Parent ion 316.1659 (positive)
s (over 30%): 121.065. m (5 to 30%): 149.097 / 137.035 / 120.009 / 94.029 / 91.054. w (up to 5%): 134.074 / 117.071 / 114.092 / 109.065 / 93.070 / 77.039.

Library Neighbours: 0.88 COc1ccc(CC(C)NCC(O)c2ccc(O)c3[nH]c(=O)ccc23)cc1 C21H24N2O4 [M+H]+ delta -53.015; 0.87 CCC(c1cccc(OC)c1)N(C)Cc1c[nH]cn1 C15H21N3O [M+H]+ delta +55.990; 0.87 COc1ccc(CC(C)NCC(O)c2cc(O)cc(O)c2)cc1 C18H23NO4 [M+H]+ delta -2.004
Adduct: [M+H]+
Formula: C17H21N3O3
Fragments: 149.097 C10H13O+, 137.035 C6H5N2O2+, 121.065 C8H9O+, 120.009 C6H2NO2+, 94.029 C5H4NO+, 91.054 C7H7+
Diagnostic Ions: 121.065 = methoxybenzyl; 91.054 = benzyl/tropylium
Smiles: COc1ccc(CC(C)N(C)C(=O)c2cc(C(N)=O)c[nH]2)cc1
Instrument: Bruker timsTOF Pro 2
Collision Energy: 40 eV
Ccs: 171.1
